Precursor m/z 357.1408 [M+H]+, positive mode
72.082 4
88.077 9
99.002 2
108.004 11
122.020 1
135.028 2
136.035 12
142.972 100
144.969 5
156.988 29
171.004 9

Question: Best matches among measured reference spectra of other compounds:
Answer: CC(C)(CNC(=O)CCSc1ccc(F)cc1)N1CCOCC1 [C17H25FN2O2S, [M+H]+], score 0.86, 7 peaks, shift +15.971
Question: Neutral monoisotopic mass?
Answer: 356.1325
Question: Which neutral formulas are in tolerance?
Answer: C14H26ClFN2O3S (-0.4 ppm), C15H24N4O2S2 (-1.5 ppm), C17H25ClN2O2S (+2.8 ppm), C15H21F5N2S (-2.9 ppm), C14H23ClF2N2O4 (+5.8 ppm); 81 CHNOPSFCl formulas within 10 ppm
Question: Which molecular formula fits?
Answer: C17H25ClN2O2S
Question: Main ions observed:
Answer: 156.988 C7H6ClS+, 142.972 C6H4ClS+, 136.035 C8H8S+, 108.004 C6H4S+, 88.077 C4H10NO+
Question: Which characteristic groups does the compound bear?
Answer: amide; tertiary amine; thioether; benzene ring; morpholine; aryl chloride
Question: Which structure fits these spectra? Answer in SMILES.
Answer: CC(C)(CNC(=O)CCSc1ccc(Cl)cc1)N1CCOCC1
Question: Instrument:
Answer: Bruker timsTOF Pro 2
Question: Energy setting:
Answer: 60 eV
Question: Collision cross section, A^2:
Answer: 180.1
